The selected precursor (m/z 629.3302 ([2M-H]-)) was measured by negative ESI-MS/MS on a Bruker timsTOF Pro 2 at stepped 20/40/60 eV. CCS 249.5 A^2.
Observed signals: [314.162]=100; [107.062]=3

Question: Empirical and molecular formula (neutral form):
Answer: C16H21N5O2
Question: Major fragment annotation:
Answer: 314.162 C16H20N5O2-
Question: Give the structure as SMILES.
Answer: Cn1nccc1C1OCCC1CNC(=O)c1cc(C2CC2)[nH]n1
Question: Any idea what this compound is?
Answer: 5-cyclopropyl-N-{[(2R,3S)-2-(1-methyl-1H-pyrazol-5-yl)oxolan-3-yl]methyl}-1H-pyrazole-3-carboxamide
